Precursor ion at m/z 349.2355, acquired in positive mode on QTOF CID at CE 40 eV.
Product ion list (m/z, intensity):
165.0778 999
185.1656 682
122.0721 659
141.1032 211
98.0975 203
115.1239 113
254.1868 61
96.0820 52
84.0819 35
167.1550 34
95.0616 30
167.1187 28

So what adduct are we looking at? [M+H]+
Monoisotopic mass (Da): 348.2274
Any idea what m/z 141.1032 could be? C7H13N2O+
Any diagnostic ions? 84.0819 = tetrahydropyridinium (piperidine type)
What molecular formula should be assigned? C17H28N6O2
Functional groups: amide; aniline nitrogen; urea; piperidine; pyrimidine
Translate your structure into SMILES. C(CNC(=O)N1CCCC(CNC(=O)C(C)C)C1)Nc1ncccn1
